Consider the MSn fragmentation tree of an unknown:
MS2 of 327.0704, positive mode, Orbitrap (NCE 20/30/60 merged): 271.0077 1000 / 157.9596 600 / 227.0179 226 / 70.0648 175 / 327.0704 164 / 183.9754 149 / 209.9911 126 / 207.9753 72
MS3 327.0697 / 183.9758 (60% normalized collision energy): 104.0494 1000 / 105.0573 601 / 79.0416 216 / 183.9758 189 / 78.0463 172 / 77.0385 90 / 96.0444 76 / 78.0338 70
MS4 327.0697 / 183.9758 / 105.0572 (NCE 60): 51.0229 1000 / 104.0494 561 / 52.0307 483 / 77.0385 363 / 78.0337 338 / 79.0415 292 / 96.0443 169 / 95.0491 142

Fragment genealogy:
C14H20BrN2O2+, minus C7H13NO2 gives C7H7BrN+, minus Br gives C7H7N+
Question: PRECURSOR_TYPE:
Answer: [M+H]+
Question: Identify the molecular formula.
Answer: C14H19BrN2O2
Question: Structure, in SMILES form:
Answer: CC(C)(C)OC(=O)N1CCCC1c1cncc(Br)c1
